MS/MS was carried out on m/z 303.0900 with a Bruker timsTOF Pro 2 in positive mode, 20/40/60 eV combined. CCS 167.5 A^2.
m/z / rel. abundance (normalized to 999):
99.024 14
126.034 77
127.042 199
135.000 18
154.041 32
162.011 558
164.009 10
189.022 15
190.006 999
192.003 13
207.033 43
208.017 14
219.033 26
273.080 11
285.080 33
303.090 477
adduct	[M+H]+
neutral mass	302.0822
formula	C16H15ClN2O2
groups	amide, alcohol, benzene ring, pyridine, piperidine, pyrrolidine, aryl chloride
smiles	O=C(c1cc(Cl)cc2cccnc12)N1CC2CC2(CO)C1
